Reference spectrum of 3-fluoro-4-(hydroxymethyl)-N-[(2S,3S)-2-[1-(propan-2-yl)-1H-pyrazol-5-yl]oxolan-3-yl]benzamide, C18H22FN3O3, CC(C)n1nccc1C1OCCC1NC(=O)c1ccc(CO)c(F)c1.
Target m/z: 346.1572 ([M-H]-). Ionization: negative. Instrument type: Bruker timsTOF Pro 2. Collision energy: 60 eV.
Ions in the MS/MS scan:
> 30 %	105.0348 67.0309
5–30 %	82.0665 125.0400 77.0402 102.0357 97.0412
≤ 5 %	100.0202
